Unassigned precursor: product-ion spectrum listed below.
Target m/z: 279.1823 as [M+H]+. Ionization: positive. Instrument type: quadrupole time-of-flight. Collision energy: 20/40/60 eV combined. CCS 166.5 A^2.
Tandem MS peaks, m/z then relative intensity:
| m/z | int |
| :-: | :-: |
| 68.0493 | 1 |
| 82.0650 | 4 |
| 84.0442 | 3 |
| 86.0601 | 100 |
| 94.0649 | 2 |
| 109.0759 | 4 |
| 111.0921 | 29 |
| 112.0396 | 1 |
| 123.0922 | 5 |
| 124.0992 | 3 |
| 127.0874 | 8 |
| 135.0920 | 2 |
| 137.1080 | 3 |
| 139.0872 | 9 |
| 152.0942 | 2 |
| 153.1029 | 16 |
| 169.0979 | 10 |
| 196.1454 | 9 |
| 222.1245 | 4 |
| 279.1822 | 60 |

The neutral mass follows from [M+H]+ as 279.1823 - 1.0073 = 278.1750 Da.
My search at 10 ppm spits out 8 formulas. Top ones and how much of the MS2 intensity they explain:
C11H23FN4O3 -1.4 ppm, 67%
C14H22N4O2 +2.7 ppm, 94%
C12H27N2O3P -3.3 ppm, 66%
Since C14H22N4O2 explains more fragment intensity than any rival, it was chosen (+2.7 ppm, RDBE 6).
Reading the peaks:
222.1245 C11H16N3O2+, loss of C3H7N
196.1454 C10H18N3O+, loss of C4H5NO
169.0979 C8H13N2O2+, loss of C6H10N2
153.1029 C8H13N2O+, loss of C6H10N2O
139.0872 C7H11N2O+, loss of C7H12N2O
127.0874 C6H11N2O+, loss of C8H12N2O
123.0922 C7H11N2+, loss of C7H12N2O2
111.0921 C6H11N2+, loss of C8H12N2O2
86.0601 C4H8NO+, loss of C10H15N3O
Fragment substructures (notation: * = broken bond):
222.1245 *C(=O)N1CCOCC1c1c(C)nn(C)c1C
196.1454 *N1CCOCC1c1c(C)nn(C)c1C
169.0979 *C1COCCN1C(=O)NC1CC1
153.1029 *OCC(*)c1c(C)nn(C)c1C
The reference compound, Cc1nn(C)c(C)c1C1COCCN1C(=O)NC1CC1, has the formula C14H22N4O2.
